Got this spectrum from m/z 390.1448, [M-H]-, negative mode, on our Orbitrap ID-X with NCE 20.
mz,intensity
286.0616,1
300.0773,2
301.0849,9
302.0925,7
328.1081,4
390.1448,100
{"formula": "C22H21N3O4", "groups": "aniline nitrogen; benzene ring; pyrimidine; alkyne", "smiles": "C#Cc1cccc(Nc2ncnc3cc4c(cc23)OCCOCCOCCO4)c1", "name": "Icotinib"}
